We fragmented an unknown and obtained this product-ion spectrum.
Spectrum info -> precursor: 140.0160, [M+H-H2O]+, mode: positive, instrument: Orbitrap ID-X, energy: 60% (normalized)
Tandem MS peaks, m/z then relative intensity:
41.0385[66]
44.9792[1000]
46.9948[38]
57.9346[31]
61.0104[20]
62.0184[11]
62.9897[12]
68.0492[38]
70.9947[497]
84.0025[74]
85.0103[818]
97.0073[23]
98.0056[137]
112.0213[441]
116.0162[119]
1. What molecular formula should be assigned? C6H7NO2S
2. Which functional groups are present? carboxylic acid, thiazole
3. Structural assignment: O=C(O)CCc1cscn1
